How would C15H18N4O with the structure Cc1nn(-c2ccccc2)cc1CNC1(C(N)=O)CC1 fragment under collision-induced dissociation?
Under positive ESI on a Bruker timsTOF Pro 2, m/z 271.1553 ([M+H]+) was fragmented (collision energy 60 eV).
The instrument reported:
m/z (Th) | RA | Annotation
77.0389 | 100 | C6H5+
130.0662 | 47 | 
103.0528 | 17 | 
127.0534 | 13 | 
128.0467 | 12 | 
68.0481 | 12 | C4H6N+
117.0587 | 11 | 
156.0687 | 11 | C10H8N2+
101.0358 | 9 | 
104.0501 | 8 | 
143.0730 | 8 | 
144.0831 | 8 | 
128.0634 | 8 | 
90.0465 | 7 | 
126.0473 | 6 | 
116.0601 | 5 | 
102.0353 | 5 | 
Collision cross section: 163.5
